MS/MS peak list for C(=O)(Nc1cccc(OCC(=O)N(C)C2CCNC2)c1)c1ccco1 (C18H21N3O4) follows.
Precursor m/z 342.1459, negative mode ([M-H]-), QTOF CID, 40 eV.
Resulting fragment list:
Ion m/z    I(rel) [%] Ion
134.025    42         C7H4NO2-
146.024    14         C8H4NO2-
147.032    30         C8H5NO2-
172.039    19         C10H6NO2-
173.048    49         C10H7NO2-
174.020    18         C9H4NO3-
200.035    100        C11H6NO3-
201.043    75         C11H7NO3-
CCS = 181.3
